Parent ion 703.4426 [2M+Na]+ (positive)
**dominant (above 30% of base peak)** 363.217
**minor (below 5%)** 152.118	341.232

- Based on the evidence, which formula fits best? C20H28N4O
- In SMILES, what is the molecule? CC(C)(CNC(=O)N1CCC(c2cnn(C)c2)C1)c1ccc(C)cc1
- What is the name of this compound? 3-(1-methyl-1H-pyrazol-4-yl)-N-[2-methyl-2-(4-methylphenyl)propyl]pyrrolidine-1-carboxamide
- Instrument: Bruker timsTOF Pro 2
- CE: stepped 20/40/60 eV
- Collision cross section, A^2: 263.7
